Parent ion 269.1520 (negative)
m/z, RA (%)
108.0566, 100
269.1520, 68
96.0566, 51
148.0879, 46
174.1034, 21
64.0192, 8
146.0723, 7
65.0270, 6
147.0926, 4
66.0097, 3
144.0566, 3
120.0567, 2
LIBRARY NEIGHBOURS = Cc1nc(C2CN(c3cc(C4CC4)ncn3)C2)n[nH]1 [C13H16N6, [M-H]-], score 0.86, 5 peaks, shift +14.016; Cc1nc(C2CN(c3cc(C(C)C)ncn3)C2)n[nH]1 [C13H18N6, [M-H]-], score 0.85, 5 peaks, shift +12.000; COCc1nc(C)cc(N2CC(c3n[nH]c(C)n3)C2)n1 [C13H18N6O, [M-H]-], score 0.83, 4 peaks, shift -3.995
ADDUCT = [M-H]-
NEUTRAL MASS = 270.1593
FORMULA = C14H18N6
PRECURSOR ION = C14H17N6-
FRAGMENTS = 174.1034 C10H12N3-, 148.0879 C8H10N3-, 146.0723 C8H8N3-, 108.0566 C5H6N3-, 96.0566 C4H6N3-
SMILES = Cc1nc(C2CN(c3ncnc4c3CCCC4)C2)n[nH]1
NAME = 4-[3-(5-methyl-1H-1,2,4-triazol-3-yl)azetidin-1-yl]-5,6,7,8-tetrahydroquinazoline
INSTRUMENT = Orbitrap ID-X, MSn scans merged into one pseudo-MS2
COLLISION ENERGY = merged NCE 20/40/45/60
